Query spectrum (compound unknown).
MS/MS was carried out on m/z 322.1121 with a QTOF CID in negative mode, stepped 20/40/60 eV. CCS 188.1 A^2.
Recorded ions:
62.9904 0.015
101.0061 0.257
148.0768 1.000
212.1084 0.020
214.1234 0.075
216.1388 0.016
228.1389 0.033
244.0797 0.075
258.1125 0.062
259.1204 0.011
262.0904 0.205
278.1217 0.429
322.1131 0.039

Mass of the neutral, [M-H]- basis: 322.1121 + 1.0073 = 323.1194 Da
Mass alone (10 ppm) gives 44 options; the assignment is C16H21NO4S, error +0.8 ppm, RDBE 7.
Formulas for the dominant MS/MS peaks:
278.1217 C15H20NO2S-, loss of carbon dioxide (CO2)
262.0904 C14H16NO2S-, loss of C2H4O2
244.0797 C14H14NOS-, loss of C2H6O3
148.0768 C9H10NO-, loss of C7H10O3S
101.0061 C4H5OS-, loss of C12H15NO3
Annotated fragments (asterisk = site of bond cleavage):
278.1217 *C1(S(C)=O)CCN(C(=O)c2ccccc2CC)CC1
148.0768 *N(*)C(=O)c1ccccc1CC
The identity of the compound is CCc1ccccc1C(=O)N1CCC(C(=O)O)(S(C)=O)CC1, formula C16H21NO4S.
